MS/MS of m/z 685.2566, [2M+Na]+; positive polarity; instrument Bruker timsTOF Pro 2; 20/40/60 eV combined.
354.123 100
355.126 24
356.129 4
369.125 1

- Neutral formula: C17H18FN3O3
